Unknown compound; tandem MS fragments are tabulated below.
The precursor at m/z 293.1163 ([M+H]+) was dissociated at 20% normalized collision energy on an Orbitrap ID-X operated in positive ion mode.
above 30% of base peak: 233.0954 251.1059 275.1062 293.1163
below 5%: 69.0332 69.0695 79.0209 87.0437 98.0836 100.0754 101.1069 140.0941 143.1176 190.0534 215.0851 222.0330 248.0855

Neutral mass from [M+H]+: 293.1163 - 1.0073 = 292.1090 Da.
We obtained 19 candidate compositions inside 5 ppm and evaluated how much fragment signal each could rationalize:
C13H17N4O2P +0.4 ppm, 73%
C11H20N2O5S -0.9 ppm, 99%
C9H14F2N6O3 -1.8 ppm, 98%
C12H13FN6O2 +2.1 ppm, 73%
C11H17F5O3 -2.6 ppm, 93%
The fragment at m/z 79.0209 argues against C9H14F2N6O3, since only C11H20N2O5S gives a fit, namely C2H7OS+.
Most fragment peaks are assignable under C11H20N2O5S, so it is kept (-0.9 ppm, RDBE 3).
Sub-formulas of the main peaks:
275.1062 C11H19N2O4S+, loss of water (H2O)
251.1059 C9H19N2O4S+, loss of ketene (C2H2O)
233.0954 C9H17N2O3S+, loss of acetic acid (C2H4O2)
143.1176 C7H15N2O+, loss of C4H6O4S
Suggested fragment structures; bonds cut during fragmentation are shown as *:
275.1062 *C(=O)CCCS(=O)(=O)N1CCCN(C(C)=O)CC1
251.1059 *N1CCCN(S(=O)(=O)CCCC(=O)O)CC1
233.0954 *CCS(=O)(=O)N1CCCN(C(C)=O)CC1
143.1176 *N1CCCN(C(C)=O)CC1
The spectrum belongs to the C11H20N2O5S compound CC(=O)N1CCCN(S(=O)(=O)CCCC(=O)O)CC1.
